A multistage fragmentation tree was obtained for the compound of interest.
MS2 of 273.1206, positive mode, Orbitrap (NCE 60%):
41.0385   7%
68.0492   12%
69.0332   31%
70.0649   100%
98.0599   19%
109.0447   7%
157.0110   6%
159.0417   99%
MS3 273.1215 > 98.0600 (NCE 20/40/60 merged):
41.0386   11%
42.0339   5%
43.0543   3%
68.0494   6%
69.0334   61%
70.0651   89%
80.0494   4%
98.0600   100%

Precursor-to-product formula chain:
C13H16F3N2O+ -(C8H8F3N)-> C5H8NO+
Question: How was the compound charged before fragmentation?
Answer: [M+H]+
Question: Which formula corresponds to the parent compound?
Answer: C13H15F3N2O
Question: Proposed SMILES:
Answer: O=C(NCc1cccc(C(F)(F)F)c1)C1CCNC1
